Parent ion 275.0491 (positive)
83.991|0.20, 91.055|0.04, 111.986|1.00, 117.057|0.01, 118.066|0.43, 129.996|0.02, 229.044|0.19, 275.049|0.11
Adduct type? [M+H]+
What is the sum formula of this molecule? C13H10N2O3S
Best-matching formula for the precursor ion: C13H11N2O3S+
Characteristic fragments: 91.055 = benzyl/tropylium
Identify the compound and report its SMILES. O=C(O)C1CN(C(=O)c2cscn2)c2ccccc21
What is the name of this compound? 1-(1,3-thiazole-4-carbonyl)-2,3-dihydro-1H-indole-3-carboxylic acid
Which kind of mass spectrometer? Bruker timsTOF Pro 2
Collision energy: stepped 20/40/60 eV
Collision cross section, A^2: 155.2
